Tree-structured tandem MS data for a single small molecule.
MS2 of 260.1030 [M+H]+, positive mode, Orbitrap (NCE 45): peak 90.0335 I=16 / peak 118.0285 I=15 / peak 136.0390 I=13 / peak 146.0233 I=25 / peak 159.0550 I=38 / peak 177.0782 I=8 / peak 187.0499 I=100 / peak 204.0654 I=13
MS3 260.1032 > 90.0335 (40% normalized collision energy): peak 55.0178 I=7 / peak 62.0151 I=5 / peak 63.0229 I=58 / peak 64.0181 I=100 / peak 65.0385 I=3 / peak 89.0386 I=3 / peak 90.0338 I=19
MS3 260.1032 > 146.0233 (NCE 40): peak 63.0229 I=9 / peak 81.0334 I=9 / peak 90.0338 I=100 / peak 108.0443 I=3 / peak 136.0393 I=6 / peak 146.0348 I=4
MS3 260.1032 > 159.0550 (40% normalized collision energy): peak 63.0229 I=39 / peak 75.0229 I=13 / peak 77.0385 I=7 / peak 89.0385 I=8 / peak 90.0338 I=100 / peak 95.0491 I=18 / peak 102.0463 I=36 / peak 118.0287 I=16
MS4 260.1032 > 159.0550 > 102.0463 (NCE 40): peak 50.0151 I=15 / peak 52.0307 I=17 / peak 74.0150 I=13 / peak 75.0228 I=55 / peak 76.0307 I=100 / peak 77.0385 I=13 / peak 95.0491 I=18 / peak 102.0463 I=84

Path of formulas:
C13H14N3O3+ -(C7H10N2O3)-> C6H4N+
C13H14N3O3+ -(C4H7NO2)-> C9H7N2O+
Assigned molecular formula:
C13H13N3O3
Resolved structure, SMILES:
Cc1nnc(-c2cccc(C(=O)N3CC(O)C3)c2)o1
